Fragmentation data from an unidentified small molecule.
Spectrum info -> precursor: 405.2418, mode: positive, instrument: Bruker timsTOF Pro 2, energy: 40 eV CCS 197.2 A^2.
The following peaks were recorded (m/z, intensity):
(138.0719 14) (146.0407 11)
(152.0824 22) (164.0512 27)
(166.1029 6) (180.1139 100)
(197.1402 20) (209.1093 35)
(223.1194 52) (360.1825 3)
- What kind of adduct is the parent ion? [M+H]+
- What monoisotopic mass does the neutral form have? 404.2336
- The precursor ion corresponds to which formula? C20H30FN6O2+
- Deduce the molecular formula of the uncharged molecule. C20H29FN6O2
- Groups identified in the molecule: tertiary amine, urea, benzene ring, aryl fluoride
- Write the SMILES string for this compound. CN(C)C(CNC(=O)NCCCn1nc2n(c1=O)CCCC2)c1cccc(F)c1
